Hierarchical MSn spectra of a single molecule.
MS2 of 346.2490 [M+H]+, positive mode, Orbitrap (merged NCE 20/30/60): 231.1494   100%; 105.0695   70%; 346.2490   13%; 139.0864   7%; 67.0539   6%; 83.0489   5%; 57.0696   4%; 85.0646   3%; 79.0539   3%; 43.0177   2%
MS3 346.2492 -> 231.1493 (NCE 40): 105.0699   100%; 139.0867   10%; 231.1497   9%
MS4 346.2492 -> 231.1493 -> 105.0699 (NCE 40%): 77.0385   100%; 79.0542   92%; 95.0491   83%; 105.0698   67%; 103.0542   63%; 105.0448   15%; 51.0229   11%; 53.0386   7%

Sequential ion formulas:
C20H32N3O2+ -(C6H13NO)-> C14H19N2O+ -(C6H10N2O)-> C8H9+
{"formula": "C20H31N3O2", "smiles": "CN(C(=O)NCC1CCN(CCc2ccccc2)C1)C1CCOCC1"}
